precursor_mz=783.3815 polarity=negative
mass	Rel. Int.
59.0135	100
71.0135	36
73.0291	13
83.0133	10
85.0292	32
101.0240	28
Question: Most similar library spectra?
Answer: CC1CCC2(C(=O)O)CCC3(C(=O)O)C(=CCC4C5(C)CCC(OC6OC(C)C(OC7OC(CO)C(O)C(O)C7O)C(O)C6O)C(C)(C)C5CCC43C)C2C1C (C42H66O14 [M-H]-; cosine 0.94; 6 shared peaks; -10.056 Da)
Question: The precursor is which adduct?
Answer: [M+HCOO]-
Question: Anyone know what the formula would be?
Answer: C38H58O14
Question: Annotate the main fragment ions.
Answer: 101.0240 C4H5O3-, 85.0292 C4H5O2-, 73.0291 C3H5O2-, 71.0135 C3H3O2-, 59.0135 C2H3O2-
Question: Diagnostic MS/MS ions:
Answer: 59.0135 = acetate or sugar cross-ring ion
Question: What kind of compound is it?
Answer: Steroid lactones
Question: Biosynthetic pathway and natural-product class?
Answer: Terpenoids > Steroids > Cardenolides
Question: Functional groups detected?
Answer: ester, lactone, alcohol, methoxy, glycoside, steroid-type tetracycle
Question: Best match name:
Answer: Urechitoxin
Question: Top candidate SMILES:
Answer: COC1CC(OC2CCC3(C)C(CCC4C3CCC3(C)C(C5=CC(=O)OC5)C(OC(C)=O)CC43O)C2)OC(C)C1OC1OC(CO)C(O)C(O)C1O
Question: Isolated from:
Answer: Pentalinon luteum, Nerium oleander
Question: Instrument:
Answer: Orbitrap ID-X
Question: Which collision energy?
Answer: NCE 60%
